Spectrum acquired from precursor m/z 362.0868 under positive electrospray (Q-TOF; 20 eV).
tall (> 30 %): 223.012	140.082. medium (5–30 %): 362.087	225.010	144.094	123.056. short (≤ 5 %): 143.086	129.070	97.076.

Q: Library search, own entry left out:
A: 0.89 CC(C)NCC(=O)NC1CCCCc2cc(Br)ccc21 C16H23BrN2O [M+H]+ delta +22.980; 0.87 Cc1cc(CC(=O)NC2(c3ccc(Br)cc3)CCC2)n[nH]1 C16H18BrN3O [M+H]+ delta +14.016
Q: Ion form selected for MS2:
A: [M+H]+
Q: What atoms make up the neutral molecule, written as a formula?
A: C17H20BrN3O
Q: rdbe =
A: 9
Q: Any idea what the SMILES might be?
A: Cc1c(C(=O)NC2CCCCc3cc(Br)ccc32)cnn1C
Q: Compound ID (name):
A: N-{2-bromo-6,7,8,9-tetrahydro-5H-benzo[7]annulen-5-yl}-1,5-dimethyl-1H-pyrazole-4-carboxamide
